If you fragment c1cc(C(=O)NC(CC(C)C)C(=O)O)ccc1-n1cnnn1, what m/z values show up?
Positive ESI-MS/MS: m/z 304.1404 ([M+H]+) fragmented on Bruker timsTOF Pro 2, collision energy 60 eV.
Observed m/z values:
117.045 100 / 90.034 71 / 104.026 16 / 119.061 14 / 75.023 13 / 146.059 11 / 92.049 10 / 145.051 6 /
145.055 5 / 103.018 5 / 145.040 5 / 145.036 4
Collision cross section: 188.2
